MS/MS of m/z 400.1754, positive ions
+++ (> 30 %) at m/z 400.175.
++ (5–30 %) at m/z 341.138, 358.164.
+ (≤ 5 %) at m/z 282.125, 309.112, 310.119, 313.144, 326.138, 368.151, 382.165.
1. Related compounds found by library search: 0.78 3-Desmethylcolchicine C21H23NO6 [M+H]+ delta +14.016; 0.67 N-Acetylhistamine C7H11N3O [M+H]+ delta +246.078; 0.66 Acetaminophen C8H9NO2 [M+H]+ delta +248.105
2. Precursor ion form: [M+H]+
3. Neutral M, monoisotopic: 399.1682
4. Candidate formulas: C22H25NO6 (-0.2 ppm), C17H28F3NO4S (-2.5 ppm), C21H20F3N5 (+2.6 ppm); 45 CHNOPSFCl formulas within 5 ppm
5. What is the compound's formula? C22H25NO6
6. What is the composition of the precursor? C22H26NO6+
7. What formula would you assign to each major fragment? 358.164 C20H24NO5+; 341.138 C20H21O5+
8. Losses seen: C2H2O (ketene) to 358.164
9. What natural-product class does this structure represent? Alkaloids > Tyrosine alkaloids
10. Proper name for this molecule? colchicine
11. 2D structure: COc1cc2c(c(OC)c1OC)-c1ccc(OC)c(=O)cc1C(NC(C)=O)CC2
12. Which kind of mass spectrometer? Orbitrap ID-X
13. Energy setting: 20% (normalized)
